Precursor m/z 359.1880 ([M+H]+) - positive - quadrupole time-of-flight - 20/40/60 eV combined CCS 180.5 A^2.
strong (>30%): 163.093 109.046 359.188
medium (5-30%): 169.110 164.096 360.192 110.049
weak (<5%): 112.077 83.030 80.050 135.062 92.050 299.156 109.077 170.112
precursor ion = C19H24FN4O2+
fragments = 163.093 C11H12F+, 109.046 C7H6F+
formula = C19H23FN4O2
smiles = COC1CN(C(=O)C2(c3cccc(F)c3)CCCC2)CC1c1c[nH]nn1
